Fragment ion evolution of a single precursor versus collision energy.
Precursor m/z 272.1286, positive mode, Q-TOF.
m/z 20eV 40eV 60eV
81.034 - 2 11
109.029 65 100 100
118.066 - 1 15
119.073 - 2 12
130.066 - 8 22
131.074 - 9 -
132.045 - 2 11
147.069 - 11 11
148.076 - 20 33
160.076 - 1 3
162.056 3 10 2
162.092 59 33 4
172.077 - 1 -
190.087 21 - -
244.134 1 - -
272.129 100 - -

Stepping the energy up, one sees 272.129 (C16H18NO3+) lose its lead to 109.029 (C6H5O2+).
1. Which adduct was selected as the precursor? [M+H]+
2. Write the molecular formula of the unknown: C16H17NO3
3. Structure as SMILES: c1coc(C(=O)N2CCCc3cc(OC)ccc32)c1C
